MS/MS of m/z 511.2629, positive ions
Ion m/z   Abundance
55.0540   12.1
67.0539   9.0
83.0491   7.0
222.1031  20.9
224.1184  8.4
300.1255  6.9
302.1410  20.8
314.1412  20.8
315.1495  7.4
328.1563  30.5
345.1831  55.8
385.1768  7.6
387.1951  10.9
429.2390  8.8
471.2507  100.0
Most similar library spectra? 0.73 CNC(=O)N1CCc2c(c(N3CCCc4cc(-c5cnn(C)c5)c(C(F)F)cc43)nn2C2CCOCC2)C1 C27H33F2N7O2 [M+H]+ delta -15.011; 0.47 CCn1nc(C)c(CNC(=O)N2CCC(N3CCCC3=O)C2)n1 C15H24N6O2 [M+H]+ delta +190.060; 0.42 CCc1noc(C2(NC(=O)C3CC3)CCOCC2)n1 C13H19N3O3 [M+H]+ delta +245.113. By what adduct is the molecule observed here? [M+H]+. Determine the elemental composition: C27H32F2N6O2. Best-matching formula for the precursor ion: C27H33F2N6O2+. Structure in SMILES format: CC(=O)N1CCc2c(c(N3CCCc4cc(-c5cnn(C)c5)c(C(F)F)cc43)nn2C2CCOCC2)C1. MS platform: Orbitrap ID-X, MSn scans merged into one pseudo-MS2. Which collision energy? NCE 20/30/40/60 merged.
